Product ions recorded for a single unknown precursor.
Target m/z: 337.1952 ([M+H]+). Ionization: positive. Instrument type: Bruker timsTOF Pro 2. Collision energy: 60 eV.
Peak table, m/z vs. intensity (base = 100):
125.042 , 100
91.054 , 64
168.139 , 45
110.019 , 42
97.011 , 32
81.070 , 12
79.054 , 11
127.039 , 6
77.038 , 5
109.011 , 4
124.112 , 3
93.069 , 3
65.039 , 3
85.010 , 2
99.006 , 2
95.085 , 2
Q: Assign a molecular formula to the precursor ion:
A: C18H29N2O2S+
Q: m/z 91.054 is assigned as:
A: C7H7+
Q: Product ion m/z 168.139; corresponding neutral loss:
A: C8H11NOS
Q: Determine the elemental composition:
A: C18H28N2O2S
Q: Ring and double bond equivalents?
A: 6
Q: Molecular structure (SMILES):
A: CCc1ccc(CNC(=O)CN2CCC3(CCOCC3)CC2)s1
